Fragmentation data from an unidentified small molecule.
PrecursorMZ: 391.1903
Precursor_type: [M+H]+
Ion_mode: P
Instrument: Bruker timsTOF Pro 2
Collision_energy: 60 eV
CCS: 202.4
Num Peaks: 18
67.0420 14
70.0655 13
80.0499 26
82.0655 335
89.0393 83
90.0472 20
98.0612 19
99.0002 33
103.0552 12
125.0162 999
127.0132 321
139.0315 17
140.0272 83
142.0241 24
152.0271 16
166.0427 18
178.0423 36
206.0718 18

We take [M+H]+, so the intact neutral weighs 391.1903 - 1.0073 = 390.1830 Da.
10 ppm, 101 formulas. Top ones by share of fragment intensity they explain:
C15H24F2N6O4 +0.8 ppm, 99%
C20H27ClN4O2 +2.0 ppm, 99%
C18H26N6O2S -2.0 ppm, 99%
C19H27N4O3P +2.4 ppm, 99%
C18H23FN6O3 +3.7 ppm, 99%
NOTE: C20H27ClN4O2 and C15H24F2N6O4 tie on coverage -> reporting C20H27ClN4O2 (+2.0 ppm, RDBE 9)
What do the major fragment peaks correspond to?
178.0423 C10H9ClN+, loss of C10H19N3O2
140.0272 C7H7ClN+, loss of C13H21N3O2
125.0162 C7H6Cl+, loss of C13H22N4O2; chlorobenzyl
89.0393 C7H5+, loss of C13H23ClN4O2
82.0655 C5H8N+, loss of C15H20ClN3O2
Bond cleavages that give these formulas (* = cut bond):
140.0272 *N(*)Cc1ccc(Cl)cc1
125.0162 *Cc1ccc(Cl)cc1
89.0393 *Cc1ccc(*)cc1
82.0655 *C1CCN(*)CC1
Formula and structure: C20H27ClN4O2; Cc1nn(C)c(C)c1OCC(=O)NC1CCN(Cc2ccc(Cl)cc2)CC1
